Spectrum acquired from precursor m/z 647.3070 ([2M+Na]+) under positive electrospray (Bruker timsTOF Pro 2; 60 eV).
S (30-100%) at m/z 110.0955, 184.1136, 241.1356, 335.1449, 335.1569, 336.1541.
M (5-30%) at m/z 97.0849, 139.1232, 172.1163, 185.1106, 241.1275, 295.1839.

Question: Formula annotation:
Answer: C17H20N4O2
Question: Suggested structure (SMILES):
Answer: Cc1cc(O)ccc1C(=O)NCc1nnc(C2CC2)n1C1CC1
